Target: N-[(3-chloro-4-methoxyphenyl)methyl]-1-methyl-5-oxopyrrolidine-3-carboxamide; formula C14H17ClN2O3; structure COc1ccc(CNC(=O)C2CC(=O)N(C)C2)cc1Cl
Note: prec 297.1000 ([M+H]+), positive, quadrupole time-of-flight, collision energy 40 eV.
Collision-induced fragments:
strong (>30%): 155.0265 [C8H8ClO+]
medium (5-30%): 105.0343 [C7H5O+] 77.0399 [C6H5+]
